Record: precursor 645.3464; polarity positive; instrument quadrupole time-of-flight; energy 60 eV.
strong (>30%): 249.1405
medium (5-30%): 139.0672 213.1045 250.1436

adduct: [2M+H]+
formula: C17H23FN2O3
fragments: 139.0672 C7H8FN2+
smiles: CCOC(=O)CNc1ccc(F)c(NC(=O)C2CCCCC2)c1
